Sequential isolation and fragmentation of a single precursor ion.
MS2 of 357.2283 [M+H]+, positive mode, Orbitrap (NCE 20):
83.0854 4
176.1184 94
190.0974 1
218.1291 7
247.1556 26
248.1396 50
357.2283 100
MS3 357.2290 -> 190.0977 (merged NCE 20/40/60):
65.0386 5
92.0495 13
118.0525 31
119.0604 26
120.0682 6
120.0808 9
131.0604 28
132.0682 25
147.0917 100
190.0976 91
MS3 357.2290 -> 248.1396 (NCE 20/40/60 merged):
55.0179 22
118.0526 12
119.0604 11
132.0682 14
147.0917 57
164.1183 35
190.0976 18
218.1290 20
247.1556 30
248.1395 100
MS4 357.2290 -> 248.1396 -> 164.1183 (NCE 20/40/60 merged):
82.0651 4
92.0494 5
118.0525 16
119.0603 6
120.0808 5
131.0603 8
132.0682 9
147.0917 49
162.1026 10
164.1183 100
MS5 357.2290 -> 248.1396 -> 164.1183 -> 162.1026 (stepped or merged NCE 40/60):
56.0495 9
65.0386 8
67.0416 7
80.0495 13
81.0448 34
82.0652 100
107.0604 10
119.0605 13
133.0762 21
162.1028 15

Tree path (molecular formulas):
C20H29N4O2+ -(C10H17NO)-> C10H12N3O+
1. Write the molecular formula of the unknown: C20H28N4O2
2. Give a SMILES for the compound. O=C(C1CN(C(=O)C2CCCCC2)C1)N1CCC(c2ccncn2)CC1
